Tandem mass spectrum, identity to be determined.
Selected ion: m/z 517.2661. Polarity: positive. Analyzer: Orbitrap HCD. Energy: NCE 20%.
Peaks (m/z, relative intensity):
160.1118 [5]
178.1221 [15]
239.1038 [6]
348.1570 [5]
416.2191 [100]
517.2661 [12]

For [M+H]+ the neutral molecule weighs 517.2661 - 1.0073 = 516.2588.
121 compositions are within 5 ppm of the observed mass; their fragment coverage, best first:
C26H42ClFN2O3S -0.1 ppm, 100%
C25H42FN2O4PS +0.3 ppm, 100%
C26H36N4O7 +0.8 ppm, 100%
C23H37FN4O8 -1.4 ppm, 100%
C29H35F3N2O3 -2.2 ppm, 100%
Fragments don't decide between C29H35F3N2O3 and C26H36N4O7 here. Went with C29H35F3N2O3 (-2.2 ppm, RDBE 12).
Diagnostic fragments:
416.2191 C25H29F3NO+, loss of C4H7NO2
348.1570 C20H21F3NO+, loss of C9H15NO2
239.1038 C14H14F3+, loss of C15H22N2O3
178.1221 C11H16NO+, loss of C18H20F3NO2
160.1118 C11H14N+, loss of C18H22F3NO3
Proposed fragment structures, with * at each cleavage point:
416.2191 *Cc1ccc(C(C)=NOCc2ccc(C3CCCCC3)c(C(F)(F)F)c2)cc1CC
239.1038 *Cc1ccc(C2CCCCC2)c(C(F)(F)F)c1
160.1118 *Cc1ccc(C(C)=N*)cc1CC
Compound: Siponimod. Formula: C29H35F3N2O3. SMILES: CCc1cc(C(C)=NOCc2ccc(C3CCCCC3)c(C(F)(F)F)c2)ccc1CN1CC(C(=O)O)C1.
Class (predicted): Benzenoids > Benzene and substituted derivatives > Trifluoromethylbenzenes
